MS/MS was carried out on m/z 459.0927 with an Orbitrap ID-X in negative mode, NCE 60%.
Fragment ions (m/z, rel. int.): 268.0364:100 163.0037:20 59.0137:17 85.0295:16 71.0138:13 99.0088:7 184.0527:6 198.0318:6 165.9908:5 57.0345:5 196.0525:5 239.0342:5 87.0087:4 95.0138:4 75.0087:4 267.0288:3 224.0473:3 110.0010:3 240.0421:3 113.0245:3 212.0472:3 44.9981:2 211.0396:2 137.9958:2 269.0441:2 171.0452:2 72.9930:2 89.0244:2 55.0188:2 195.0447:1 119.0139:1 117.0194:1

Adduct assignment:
[M-H]-
Give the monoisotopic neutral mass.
460.1006
Give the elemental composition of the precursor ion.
C22H19O11-
Note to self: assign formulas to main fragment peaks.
268.0364 C15H8O5-, 85.0295 C4H5O2-, 59.0137 C2H3O2-
Which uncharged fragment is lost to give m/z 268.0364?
C7H11O6
Elemental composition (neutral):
C22H20O11
Likely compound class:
Flavonoids / Flavonoid glycosides
Biosynthetic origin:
Shikimates and Phenylpropanoids > Flavonoids > Flavones
Can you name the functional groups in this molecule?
carboxylic acid; phenol; alcohol; methoxy; glycoside; benzene ring
SMILES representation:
COc1c(OC2OC(C(=O)O)C(O)C(O)C2O)cc(O)c2c(=O)cc(-c3ccccc3)oc12
Give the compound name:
Wogonoside
